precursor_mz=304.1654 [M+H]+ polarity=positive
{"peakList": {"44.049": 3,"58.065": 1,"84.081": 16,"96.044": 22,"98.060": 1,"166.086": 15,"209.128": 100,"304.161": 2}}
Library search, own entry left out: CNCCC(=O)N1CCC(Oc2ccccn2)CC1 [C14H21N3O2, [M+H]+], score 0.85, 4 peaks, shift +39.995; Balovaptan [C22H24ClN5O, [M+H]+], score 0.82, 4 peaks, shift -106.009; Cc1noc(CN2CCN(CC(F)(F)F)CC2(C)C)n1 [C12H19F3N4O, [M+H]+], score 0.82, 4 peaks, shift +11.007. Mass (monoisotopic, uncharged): 303.1583. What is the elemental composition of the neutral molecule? C16H21N3O3. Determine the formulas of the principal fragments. 209.128 C11H17N2O2+; 166.086 C9H12NO2+; 96.044 C5H6NO+; 84.081 C5H10N+; 44.049 C2H6N+. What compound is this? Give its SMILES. CN1CC(C(=O)N2CCC(Oc3ccccn3)CC2)CC1=O. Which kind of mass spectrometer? Orbitrap ID-X. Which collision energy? NCE 30%.
